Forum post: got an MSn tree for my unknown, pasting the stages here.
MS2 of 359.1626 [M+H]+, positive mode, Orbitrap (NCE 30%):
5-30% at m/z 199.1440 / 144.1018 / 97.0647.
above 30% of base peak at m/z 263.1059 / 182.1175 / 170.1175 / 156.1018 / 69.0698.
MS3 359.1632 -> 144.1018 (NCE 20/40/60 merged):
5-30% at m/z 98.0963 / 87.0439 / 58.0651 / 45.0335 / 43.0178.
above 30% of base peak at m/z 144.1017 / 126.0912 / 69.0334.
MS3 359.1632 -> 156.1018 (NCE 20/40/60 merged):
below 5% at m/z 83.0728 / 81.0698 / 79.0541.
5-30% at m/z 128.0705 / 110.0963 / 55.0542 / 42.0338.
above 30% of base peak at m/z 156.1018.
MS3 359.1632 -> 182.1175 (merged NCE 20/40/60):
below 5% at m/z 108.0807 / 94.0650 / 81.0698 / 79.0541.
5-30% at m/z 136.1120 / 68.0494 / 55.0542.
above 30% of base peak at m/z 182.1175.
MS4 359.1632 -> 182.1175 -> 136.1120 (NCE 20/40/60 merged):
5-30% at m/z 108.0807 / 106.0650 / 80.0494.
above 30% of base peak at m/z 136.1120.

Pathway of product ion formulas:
C16H27N2O5S+ -(C9H13NO3S)-> C7H14NO2+
Best-fit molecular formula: C16H26N2O5S
Write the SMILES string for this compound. CCC1C(C(=O)O)CCN1S(=O)(=O)C1CN(C(=O)C2CCCC2)C1
